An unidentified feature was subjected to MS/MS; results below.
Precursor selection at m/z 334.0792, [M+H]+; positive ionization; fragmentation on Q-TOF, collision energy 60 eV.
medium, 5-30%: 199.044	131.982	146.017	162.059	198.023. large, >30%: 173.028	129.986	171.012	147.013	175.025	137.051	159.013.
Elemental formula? C13H17ClFN3O2S. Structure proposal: O=S1(=O)CCC(N2CCN(c3ncc(Cl)cc3F)CC2)C1. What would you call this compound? 3-[4-(5-chloro-3-fluoropyridin-2-yl)piperazin-1-yl]-1lambda6-thiolane-1,1-dione.
